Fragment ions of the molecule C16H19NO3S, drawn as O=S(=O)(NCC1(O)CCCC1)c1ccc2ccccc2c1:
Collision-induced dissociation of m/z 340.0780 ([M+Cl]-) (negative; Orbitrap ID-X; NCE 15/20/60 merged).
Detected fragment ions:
Intermediate:
191.0175 [C10H7O2S-], 142.0661
Dominant:
304.1011 [C16H18NO3S-], 206.0281 [C10H8NO2S-]
